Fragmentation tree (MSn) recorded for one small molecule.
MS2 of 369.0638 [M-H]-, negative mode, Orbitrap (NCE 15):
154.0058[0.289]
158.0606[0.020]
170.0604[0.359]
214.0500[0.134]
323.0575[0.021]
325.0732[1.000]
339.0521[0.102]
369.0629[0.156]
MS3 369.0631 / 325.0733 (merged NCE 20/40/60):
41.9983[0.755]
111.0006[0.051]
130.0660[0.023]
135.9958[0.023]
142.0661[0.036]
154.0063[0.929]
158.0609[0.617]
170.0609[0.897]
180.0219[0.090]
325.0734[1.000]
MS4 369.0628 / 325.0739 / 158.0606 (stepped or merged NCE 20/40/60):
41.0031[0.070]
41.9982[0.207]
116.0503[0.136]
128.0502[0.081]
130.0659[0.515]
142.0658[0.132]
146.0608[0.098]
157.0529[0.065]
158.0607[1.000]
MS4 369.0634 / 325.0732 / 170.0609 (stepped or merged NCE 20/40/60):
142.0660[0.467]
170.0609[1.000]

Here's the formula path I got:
C19H14ClN2O4-, minus CO2 gives C18H14ClN2O2-, minus C8H6ClNO gives C10H8NO-
C19H14ClN2O4-, minus CO2 gives C18H14ClN2O2-, minus C7H6ClNO gives C11H8NO-
Question: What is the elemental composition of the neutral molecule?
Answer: C19H15ClN2O4
Question: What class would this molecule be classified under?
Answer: Benzenoids > Benzene and substituted derivatives > Benzoic acids and derivatives
Question: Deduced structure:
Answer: O=C(NC(Cc1cc(=O)[nH]c2ccccc12)C(=O)O)c1ccc(Cl)cc1
Question: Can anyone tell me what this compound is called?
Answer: rebamipide
